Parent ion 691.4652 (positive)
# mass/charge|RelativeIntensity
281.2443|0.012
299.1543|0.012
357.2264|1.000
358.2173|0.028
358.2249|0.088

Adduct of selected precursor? [2M+Na]+. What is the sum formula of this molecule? C18H30N4O2. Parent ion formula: C36H60N8NaO4+. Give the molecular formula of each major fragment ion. 357.2264 C18H30N4NaO2+. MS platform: Bruker timsTOF Pro 2. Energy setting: stepped 20/40/60 eV. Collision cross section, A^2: 283.6.
